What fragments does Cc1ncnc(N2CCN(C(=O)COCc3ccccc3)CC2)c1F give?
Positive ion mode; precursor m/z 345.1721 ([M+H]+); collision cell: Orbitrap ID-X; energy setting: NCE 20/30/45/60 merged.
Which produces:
65.038 2
91.054 100
112.075 4
127.066 3
128.062 2
154.077 6
197.120 2
218.118 5
253.110 3
345.172 68
